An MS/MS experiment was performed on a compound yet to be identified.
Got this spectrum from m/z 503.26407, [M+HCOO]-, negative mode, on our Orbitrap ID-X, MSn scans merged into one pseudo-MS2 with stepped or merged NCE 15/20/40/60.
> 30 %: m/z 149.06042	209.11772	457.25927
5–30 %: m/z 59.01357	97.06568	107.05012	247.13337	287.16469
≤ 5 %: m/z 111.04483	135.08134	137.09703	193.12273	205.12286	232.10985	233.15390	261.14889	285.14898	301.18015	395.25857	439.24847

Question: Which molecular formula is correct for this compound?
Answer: C27H38O6
Question: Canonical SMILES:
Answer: CC(CCC(=O)O)C1CC(=O)C2(C)C3=C(C(=O)CC12C)C1(C)CCC(=O)C(C)(C)C1CC3O
Question: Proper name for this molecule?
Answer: lucidenic acid A
Question: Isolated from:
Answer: Ganoderma lucidum
